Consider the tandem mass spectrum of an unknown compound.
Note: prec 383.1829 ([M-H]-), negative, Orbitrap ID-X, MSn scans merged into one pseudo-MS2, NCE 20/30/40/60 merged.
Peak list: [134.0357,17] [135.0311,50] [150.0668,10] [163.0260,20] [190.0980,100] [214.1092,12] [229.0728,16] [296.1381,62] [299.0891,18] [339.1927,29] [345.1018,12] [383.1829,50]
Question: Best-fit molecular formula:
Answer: C19H24N6O3
Question: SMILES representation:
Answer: CCn1c(N2CCC(c3nc(C(C)C)no3)CC2)nc2cc(C(=O)O)cnc21
